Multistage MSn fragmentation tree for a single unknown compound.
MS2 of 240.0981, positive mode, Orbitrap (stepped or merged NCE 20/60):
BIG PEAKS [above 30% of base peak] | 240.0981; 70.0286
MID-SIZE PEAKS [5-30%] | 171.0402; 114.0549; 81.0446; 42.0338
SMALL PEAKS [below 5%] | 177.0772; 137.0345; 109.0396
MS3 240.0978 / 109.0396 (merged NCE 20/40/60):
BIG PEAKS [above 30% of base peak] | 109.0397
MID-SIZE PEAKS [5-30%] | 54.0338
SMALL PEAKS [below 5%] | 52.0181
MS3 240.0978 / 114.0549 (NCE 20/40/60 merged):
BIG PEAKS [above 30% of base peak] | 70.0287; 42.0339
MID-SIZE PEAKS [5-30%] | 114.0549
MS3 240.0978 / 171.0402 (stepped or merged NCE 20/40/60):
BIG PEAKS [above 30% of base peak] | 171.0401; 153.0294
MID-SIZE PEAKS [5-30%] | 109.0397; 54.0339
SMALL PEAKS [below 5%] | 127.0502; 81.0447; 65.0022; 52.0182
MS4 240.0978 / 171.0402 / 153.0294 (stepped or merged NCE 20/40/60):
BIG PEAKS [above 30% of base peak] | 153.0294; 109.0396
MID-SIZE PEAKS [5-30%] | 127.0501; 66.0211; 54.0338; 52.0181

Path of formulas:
C10H14N3O4+, minus C5H9NO3 gives C5H5N2O+
C10H14N3O4+, minus C5H6N2O2 gives C5H8NO2+
ADDUCT	[M+H]+
FORMULA	C10H13N3O4
SMILES	Cn1nc(C(=O)N2CCOCC2)cc1C(=O)O
